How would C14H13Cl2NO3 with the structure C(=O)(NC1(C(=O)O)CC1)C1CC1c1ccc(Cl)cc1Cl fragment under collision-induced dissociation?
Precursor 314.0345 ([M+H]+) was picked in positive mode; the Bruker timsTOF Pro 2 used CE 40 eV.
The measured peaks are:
212.988 (2, C10H7Cl2O+), 178.019 (100), 177.011 (3, C10H6ClO+), 150.023 (9, C9H7Cl+), 149.016 (12, C9H6Cl+), 143.050 (3, C10H7O+), 115.055 (8, C9H7+)
Collision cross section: 170.5
